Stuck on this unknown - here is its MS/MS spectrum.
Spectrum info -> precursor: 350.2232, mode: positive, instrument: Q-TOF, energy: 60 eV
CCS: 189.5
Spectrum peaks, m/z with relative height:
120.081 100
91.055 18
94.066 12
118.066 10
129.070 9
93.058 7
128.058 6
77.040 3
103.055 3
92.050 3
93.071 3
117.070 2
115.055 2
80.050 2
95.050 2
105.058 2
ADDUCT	[M+H]+
FORMULA	C22H27N3O
GROUPS	urea; benzene ring; pyridine; pyrrolidine
SMILES	CC(Cc1ccncc1)NC(=O)N1CC(c2ccccc2)C2(CCC2)C1
NAME	8-phenyl-N-[1-(pyridin-4-yl)propan-2-yl]-6-azaspiro[3.4]octane-6-carboxamide
